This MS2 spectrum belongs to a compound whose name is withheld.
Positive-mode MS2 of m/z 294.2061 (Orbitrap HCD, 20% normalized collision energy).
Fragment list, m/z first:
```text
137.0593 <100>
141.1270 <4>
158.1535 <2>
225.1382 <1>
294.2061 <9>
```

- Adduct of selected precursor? [M+H]+
- State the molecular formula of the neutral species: C17H27NO3
- Proposed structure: C(NC(=O)CCCCCCCC)c1ccc(O)c(OC)c1
- Structure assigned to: Nonivamide
- Found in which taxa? Capsicum annuum
